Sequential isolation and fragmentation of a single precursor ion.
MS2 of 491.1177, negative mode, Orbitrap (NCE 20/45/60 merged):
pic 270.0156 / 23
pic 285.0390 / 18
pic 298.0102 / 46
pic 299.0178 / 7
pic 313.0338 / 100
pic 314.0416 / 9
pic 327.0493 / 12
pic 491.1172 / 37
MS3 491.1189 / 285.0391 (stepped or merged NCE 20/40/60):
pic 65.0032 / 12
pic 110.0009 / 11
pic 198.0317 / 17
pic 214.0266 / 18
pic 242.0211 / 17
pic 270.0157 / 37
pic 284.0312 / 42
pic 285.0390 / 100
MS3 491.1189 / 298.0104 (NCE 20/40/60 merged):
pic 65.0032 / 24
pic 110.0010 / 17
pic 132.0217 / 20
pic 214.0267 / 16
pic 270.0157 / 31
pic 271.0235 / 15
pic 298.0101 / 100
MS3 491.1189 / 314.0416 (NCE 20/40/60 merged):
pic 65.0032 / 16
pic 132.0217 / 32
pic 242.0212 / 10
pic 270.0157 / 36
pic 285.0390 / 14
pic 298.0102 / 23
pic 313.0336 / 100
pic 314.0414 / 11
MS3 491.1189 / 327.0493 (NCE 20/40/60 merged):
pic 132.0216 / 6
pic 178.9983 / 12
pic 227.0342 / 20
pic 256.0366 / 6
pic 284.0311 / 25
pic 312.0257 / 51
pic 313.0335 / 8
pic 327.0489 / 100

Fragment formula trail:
C23H23O12-, minus C8H14O6 gives C15H9O6-
C23H23O12-, minus C7H13O5 gives C16H10O7-
C23H23O12-, minus C6H12O5 gives C17H11O7-
Q: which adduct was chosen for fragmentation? [M-H]-. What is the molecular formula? C23H24O12. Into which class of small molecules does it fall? Flavonoid glycosides. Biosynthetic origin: Shikimates and Phenylpropanoids > Flavonoids > Flavones. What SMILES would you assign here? OC1C(O)C(CO)OC(Oc2cc3oc(-c4ccc(O)c(OC)c4)cc(=O)c3c(O)c2OC)C1O. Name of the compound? jaceoside.
